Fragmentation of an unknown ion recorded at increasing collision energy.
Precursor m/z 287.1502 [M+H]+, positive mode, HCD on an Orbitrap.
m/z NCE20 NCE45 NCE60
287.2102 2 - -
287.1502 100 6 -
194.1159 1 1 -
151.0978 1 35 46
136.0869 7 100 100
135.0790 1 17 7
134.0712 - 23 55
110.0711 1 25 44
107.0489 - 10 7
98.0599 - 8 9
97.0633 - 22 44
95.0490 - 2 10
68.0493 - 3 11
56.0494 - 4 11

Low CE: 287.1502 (C15H19N4O2+) most intense. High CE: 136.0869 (C7H10N3+) most intense.
{"fragments": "151.0978 C7H11N4+; 136.0869 C7H10N3+; 135.0790 C7H9N3+; 134.0712 C7H8N3+; 110.0711 C5H8N3+; 97.0633 C4H7N3+; 68.0493 C4H6N+; 56.0494 C3H6N+", "formula": "C15H18N4O2", "smiles": "Cc1nc2n(n1)CC(NC(=O)COc1ccccc1)CC2"}
